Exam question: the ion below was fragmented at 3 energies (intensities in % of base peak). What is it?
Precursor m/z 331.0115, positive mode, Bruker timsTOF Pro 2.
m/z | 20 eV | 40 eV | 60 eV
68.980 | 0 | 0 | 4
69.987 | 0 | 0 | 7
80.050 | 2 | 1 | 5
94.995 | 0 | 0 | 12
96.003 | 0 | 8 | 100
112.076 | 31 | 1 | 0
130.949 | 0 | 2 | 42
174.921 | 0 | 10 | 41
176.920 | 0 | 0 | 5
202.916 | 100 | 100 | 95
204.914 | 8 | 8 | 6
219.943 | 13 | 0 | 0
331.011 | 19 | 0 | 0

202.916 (C6H4BrOS+) dominates at low energy and 96.003 (C5H4S+) at high energy.
- Ion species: [M+H]+
- Elemental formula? C12H15BrN2O2S
- What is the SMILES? Cc1cc(C(=O)N2CC(NC3COC3)C2)c(Br)s1
